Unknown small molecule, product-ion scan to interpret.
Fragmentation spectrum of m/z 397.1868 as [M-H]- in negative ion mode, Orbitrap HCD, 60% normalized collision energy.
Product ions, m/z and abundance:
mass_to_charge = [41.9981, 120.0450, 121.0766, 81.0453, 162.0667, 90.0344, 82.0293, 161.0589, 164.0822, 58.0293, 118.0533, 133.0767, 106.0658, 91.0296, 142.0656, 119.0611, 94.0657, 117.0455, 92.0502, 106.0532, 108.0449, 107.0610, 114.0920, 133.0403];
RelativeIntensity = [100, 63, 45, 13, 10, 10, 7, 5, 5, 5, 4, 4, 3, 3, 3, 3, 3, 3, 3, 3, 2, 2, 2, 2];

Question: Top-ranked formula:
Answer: C21H26N4O4
Question: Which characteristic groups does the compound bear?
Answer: carboxylic acid, amide, lactam, benzene ring, pyrazole
Question: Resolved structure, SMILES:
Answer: Cn1cc(C2C(CNC(=O)c3cccc(C(=O)O)c3)CC(=O)N2C(C)(C)C)cn1
